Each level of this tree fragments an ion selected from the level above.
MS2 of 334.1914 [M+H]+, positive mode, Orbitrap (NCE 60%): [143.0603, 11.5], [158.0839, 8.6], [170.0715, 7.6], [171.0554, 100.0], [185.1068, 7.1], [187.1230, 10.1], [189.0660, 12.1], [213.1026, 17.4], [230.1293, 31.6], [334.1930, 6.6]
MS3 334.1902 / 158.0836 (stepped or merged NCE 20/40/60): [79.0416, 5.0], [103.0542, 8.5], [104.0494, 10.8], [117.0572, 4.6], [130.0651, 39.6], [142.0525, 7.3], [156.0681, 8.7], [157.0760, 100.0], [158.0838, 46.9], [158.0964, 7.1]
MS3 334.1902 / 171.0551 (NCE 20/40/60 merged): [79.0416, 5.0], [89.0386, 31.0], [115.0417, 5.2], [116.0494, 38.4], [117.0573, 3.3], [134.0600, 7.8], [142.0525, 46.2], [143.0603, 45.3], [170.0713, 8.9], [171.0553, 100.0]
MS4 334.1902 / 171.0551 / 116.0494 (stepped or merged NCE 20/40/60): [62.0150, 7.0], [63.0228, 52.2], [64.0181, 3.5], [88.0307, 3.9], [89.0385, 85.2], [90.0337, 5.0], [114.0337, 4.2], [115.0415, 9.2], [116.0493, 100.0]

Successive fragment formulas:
C21H24N3O+, minus C11H14NO gives C10H10N2+
C21H24N3O+, minus C11H17N gives C10H7N2O+, minus C2HNO gives C8H6N+
1. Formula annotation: C21H23N3O
2. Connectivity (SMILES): CCCn1cc(-c2ccncc2)cc1C(=O)NC(C)c1ccccc1
3. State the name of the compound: N-(1-PHENYLETHYL)-1-PROPYL-4-(PYRIDIN-4-YL)-1H-PYRROLE-2-CARBOXAMIDE
